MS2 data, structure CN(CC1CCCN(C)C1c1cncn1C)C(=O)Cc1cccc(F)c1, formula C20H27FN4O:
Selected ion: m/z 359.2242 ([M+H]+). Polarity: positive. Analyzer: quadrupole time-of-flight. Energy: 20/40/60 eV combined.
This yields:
> 30 % | 110.097 [C7H12N+] 359.225 [C20H28FN4O+]
5–30 % | 83.061 [C4H7N2+] 95.062 135.093 161.108 192.151 328.183 [C19H23FN3O+]
≤ 5 % | 94.066 108.082 109.046 [C7H6F+] 149.109 180.151 277.172 [C16H22FN2O+]
CCS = 182.0
